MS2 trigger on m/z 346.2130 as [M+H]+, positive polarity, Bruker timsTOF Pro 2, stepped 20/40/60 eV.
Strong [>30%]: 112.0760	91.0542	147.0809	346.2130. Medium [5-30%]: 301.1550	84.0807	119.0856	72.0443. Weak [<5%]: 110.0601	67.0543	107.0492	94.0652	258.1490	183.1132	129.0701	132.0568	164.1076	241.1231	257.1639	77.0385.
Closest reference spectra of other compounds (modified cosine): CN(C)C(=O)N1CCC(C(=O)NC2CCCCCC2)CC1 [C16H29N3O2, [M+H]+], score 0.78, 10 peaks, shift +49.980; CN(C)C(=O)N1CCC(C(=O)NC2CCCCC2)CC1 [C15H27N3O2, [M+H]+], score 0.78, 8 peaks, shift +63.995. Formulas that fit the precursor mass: C19H27N3O3 (+1.4 ppm), C9H28FN9O2S (-3.9 ppm), C16H28F5NO (-9.8 ppm); 27 CHNOPSFCl formulas within 10 ppm. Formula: C19H27N3O3. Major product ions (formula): 147.0809 C10H11O+, 112.0760 C6H10NO+, 91.0542 C7H7+. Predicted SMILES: N1(C(=O)N(C)C)CCC(C(=O)NC(C)C2COc3ccccc32)CC1.
